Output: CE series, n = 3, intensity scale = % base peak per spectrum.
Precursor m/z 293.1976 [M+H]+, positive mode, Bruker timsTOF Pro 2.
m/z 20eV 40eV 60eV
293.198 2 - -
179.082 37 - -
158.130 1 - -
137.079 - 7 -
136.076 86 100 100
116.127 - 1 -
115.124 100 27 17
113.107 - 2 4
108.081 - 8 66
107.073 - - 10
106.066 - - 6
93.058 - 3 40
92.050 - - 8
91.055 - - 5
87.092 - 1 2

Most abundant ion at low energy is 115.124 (C6H15N2+); at high energy it is 136.076 (C8H10NO+).
Formula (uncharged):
C15H24N4O2
Output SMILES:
CCN1CCN(C(=O)NCc2c(C)cc(C)[nH]c2=O)CC1
